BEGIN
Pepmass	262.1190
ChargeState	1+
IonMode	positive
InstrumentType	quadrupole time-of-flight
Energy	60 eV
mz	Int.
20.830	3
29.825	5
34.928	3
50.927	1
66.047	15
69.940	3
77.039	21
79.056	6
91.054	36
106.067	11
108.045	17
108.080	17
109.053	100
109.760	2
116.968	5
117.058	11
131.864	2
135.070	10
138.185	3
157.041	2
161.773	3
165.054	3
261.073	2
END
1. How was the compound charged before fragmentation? [M+H]+
2. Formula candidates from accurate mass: C13H15N3O3 (+1.5 ppm), C7H16N7O2P (+5.4 ppm), C8H15F4N3O2 (+6.4 ppm); 15 CHNOPSFCl formulas within 10 ppm
3. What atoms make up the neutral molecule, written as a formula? C13H15N3O3
4. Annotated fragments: 109.053 C6H7NO+; 91.054 C7H7+; 77.039 C6H5+
5. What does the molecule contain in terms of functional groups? amide; benzene ring
6. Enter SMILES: CC(=O)Nc1ccc(OC(C)c2nc(C)no2)cc1
